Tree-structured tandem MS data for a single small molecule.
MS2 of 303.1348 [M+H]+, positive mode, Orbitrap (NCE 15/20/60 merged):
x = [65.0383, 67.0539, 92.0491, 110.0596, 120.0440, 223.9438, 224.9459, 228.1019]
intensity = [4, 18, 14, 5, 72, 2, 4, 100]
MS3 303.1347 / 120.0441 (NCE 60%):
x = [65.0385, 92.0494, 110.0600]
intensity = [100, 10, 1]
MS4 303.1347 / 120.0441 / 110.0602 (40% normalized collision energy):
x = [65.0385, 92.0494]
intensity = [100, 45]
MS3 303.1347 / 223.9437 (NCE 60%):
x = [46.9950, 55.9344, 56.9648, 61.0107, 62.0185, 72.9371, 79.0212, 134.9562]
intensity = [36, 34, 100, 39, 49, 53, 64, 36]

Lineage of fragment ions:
C16H19N2O4+, minus C9H13NO3 gives C7H6NO+
1. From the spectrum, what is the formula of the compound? C16H18N2O4
2. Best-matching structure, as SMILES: C(=O)(NCC(=O)O)c1ccc(NC(=O)CC2C=CCC2)cc1
